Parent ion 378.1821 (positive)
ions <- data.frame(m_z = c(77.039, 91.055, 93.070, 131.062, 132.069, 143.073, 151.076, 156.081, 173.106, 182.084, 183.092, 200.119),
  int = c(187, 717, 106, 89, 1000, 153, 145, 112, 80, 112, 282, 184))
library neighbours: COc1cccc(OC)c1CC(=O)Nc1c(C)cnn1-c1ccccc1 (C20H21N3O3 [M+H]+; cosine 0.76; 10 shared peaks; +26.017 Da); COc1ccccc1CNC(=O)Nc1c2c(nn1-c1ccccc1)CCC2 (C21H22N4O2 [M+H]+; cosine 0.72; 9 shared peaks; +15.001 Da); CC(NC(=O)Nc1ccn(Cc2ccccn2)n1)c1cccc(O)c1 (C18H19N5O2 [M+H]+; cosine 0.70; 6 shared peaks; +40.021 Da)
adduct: [M+H]+
formula: C22H23N3O3
fragments: 183.092 C12H11N2+, 91.055 C7H7+, 77.039 C6H5+
smiles: COc1cccc(OC)c1CC(=O)Nc1c2c(nn1-c1ccccc1)CCC2
name: 2-(2,6-dimethoxyphenyl)-N-{2-phenyl-2H,4H,5H,6H-cyclopenta[c]pyrazol-3-yl}acetamide
instrument: Bruker timsTOF Pro 2
collision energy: 60 eV
ccs: 187.4
